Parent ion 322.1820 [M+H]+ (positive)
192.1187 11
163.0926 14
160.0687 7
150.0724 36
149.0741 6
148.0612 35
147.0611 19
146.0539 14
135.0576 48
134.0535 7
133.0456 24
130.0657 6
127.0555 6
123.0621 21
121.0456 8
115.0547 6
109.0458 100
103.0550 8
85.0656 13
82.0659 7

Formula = C18H24FNO3
Precursor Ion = C18H25FNO3+
Fragments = 150.0724 C9H9FN+; 147.0611 C10H8F+; 133.0456 C9H6F+; 123.0621 C8H8F+; 109.0458 C7H6F+
Groups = amide; alcohol; benzene ring; piperidine; aryl fluoride
Smiles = O1CCCC(C(=O)N2CCC(O)(Cc3ccccc3F)CC2)C1
Instrument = Bruker timsTOF Pro 2
Collision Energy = 60 eV
Ccs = 175.4
